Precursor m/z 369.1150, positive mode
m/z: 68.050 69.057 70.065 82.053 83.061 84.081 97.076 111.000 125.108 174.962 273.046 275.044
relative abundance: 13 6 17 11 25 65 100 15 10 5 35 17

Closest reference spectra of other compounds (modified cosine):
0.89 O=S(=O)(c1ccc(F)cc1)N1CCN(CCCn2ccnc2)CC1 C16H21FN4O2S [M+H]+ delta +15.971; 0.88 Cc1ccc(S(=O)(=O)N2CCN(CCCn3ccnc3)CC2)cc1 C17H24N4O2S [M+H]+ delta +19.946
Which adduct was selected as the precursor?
[M+H]+
What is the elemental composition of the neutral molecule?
C16H21ClN4O2S
What's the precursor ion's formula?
C16H22ClN4O2S+
Identify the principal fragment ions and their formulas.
273.046 C11H14ClN2O2S+, 111.000 C6H4Cl+, 97.076 C5H9N2+, 84.081 C5H10N+, 83.061 C4H7N2+, 82.053 C4H6N2+, 70.065 C4H8N+, 68.050 C4H6N+
Give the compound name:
1-(4-chlorobenzenesulfonyl)-4-[3-(1H-imidazol-1-yl)propyl]piperazine
Structure, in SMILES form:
O=S(=O)(c1ccc(Cl)cc1)N1CCN(CCCn2ccnc2)CC1
Instrument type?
Bruker timsTOF Pro 2
Which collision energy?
60 eV
Collision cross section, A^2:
178.7
